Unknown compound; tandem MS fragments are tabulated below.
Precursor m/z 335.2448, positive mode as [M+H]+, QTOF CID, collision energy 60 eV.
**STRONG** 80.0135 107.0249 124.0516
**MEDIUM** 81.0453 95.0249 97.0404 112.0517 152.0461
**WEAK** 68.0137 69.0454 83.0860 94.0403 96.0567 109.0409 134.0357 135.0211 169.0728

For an [M+H]+ ion, the uncharged species has mass 335.2448 - 1.0073 = 334.2375 Da.
Entry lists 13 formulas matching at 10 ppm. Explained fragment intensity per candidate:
C15H31FN4O3 -1.5 ppm, 81%
C18H30N4O2 +1.9 ppm, 100%
C16H35N2O3P -3.0 ppm, 79%
C13H31ClN8 +4.5 ppm, 87%
For C18H30N4O2, m/z 112.0517 corresponds to C4H6N3O+; C13H31ClN8 offers no such fragment.
Formula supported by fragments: C18H30N4O2, +1.9 ppm, RDBE 6.
Proposed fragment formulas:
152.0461 C6H6N3O2+, loss of C12H25N
124.0516 C5H6N3O+, loss of C13H25NO
112.0517 C4H6N3O+, loss of C14H25NO
107.0249 C5H3N2O+, loss of C13H28N2O
95.0249 C4H3N2O+, loss of C14H28N2O
81.0453 C4H5N2+, loss of C14H26N2O2
80.0135 C4H2NO+, loss of C14H29N3O
Our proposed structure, CC(NC(=O)c1cnn(CC(=O)NC2CCCCC2)c1)C(C)(C)C, matches the formula C18H30N4O2.
